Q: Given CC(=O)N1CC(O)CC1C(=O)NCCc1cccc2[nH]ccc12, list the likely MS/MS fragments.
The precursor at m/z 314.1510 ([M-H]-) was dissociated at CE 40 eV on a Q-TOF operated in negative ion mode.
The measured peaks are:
30-100%: 272.141,130.066,129.065,254.130
5-30%: 159.093,142.066,185.072,213.103,111.056,100.040
0-5%: 215.119,187.088,98.025,72.046,110.061
CCS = 168.8
